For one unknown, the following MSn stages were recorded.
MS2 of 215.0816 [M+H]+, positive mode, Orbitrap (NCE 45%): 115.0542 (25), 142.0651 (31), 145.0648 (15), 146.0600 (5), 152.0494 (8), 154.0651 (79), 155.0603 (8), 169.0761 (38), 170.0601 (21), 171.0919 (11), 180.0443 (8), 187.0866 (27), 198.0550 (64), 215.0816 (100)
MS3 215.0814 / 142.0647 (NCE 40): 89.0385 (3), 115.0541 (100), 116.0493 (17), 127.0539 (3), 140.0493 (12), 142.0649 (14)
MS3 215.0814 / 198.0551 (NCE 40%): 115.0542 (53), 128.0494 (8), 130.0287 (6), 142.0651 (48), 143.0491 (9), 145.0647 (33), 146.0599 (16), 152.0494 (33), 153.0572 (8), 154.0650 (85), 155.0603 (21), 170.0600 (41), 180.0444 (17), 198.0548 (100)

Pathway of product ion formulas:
C12H11N2O2+, minus H3N gives C12H8NO2+
- Predicted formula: C12H10N2O2
- Resolved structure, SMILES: Nc1ncc(C(=O)O)cc1-c1ccccc1
